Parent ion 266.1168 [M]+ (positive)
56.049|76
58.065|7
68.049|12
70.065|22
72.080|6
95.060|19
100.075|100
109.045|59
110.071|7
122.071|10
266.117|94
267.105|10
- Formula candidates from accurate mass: C7H16ClFN8 (+1.1 ppm), C15H14N4O (+2.2 ppm), C15H22S2 (+4.0 ppm), C13H19N2O2P (-4.0 ppm), C14H19ClN2O (-4.7 ppm); 10 CHNOPSFCl formulas within 5 ppm
- What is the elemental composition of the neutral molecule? C15H14N4O
- Product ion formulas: 110.071 C5H8N3+; 95.060 C5H7N2+
- Likely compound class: N-alkylindoles
- Connectivity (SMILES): Cn1ccc2cc(NC(=O)Nc3cccnc3)ccc21
- Instrument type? Orbitrap ID-X
- CE: merged NCE 15/20/30/60
